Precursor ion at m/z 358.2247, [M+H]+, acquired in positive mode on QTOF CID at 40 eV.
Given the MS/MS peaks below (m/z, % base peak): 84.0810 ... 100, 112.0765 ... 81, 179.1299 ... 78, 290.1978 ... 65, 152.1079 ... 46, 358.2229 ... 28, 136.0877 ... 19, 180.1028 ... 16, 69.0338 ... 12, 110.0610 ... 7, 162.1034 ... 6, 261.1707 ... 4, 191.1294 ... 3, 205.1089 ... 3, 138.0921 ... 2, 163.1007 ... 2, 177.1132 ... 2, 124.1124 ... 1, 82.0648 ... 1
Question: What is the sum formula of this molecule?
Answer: C19H27N5O2
Question: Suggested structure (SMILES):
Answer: C1(C(=O)N2CCN(c3ccnc(C)n3)CC2)CCCN(C(=O)C2CC2)C1
